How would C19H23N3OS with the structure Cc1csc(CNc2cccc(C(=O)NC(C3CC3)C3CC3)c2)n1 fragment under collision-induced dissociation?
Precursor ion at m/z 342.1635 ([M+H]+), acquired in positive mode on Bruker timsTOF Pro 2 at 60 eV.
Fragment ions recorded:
big peaks [> 30 %]: m/z 91.0552 [C7H7+], 93.0704 [C7H9+], 95.0863 [C7H11+], 112.0222 [C5H6NS+], 113.0300 [C5H7NS+], 118.0661 [C8H8N+], 169.0771 [C11H9N2+], 170.0836 [C11H10N2+], 187.0461 [C11H9NS+]
mid-size peaks [5–30 %]: m/z 67.0554 [C5H7+], 72.0036, 77.0397 [C6H5+], 80.0624 [C6H8+], 100.0224 [C4H6NS+], 202.0572 [C11H10N2S+], 203.0639 [C11H11N2S+]
CCS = 182.3
